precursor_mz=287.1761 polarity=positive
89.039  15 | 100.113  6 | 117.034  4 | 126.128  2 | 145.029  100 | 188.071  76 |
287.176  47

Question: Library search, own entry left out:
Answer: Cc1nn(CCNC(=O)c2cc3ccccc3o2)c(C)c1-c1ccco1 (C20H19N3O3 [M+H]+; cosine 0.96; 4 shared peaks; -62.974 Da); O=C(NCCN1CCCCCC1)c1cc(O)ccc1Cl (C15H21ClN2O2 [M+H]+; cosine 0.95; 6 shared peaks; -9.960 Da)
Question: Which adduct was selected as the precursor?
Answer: [M+H]+
Question: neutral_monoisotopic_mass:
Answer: 286.1681
Question: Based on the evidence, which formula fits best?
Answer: C17H22N2O2
Question: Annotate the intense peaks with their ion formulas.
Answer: 188.071 C11H10NO2+, 145.029 C9H5O2+, 117.034 C8H5O+, 100.113 C6H14N+, 89.039 C7H5+
Question: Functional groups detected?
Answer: amide, tertiary amine, benzene ring, piperidine, furan
Question: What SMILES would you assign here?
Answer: CC1CCCCN1CCNC(=O)c1coc2ccccc12
Question: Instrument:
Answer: Bruker timsTOF Pro 2
Question: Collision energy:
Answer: 20/40/60 eV combined
Question: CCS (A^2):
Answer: 169.8
